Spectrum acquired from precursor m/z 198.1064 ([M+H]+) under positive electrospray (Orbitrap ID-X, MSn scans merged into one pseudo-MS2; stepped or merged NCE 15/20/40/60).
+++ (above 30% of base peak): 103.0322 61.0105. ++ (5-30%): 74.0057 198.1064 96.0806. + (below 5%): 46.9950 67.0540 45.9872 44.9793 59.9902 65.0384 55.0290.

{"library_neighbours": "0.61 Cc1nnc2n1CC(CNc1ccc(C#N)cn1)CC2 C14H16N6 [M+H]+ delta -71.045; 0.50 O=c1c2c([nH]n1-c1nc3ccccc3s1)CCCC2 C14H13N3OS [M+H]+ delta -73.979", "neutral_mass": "197.0987", "formula": "C9H15N3S", "fragments": "103.0322 C3H7N2S+, 96.0806 C6H10N+, 74.0057 C2H4NS+", "smiles": "C#CC(C)(C)N1CN=C(SC)NC1"}
